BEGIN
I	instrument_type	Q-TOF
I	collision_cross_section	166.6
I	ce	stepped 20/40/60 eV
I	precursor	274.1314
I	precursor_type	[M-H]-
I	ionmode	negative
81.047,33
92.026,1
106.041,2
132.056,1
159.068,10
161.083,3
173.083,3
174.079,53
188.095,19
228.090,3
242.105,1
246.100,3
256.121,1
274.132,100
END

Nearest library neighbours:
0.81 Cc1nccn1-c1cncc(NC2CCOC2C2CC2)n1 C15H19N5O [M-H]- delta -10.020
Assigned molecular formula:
C13H17N5O2
Formula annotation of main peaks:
188.095 C9H10N5-; 174.079 C8H8N5-; 81.047 C4H5N2-
What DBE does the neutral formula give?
8
Proposed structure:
Cc1nccn1-c1cncc(NCC2(O)CCOC2)n1
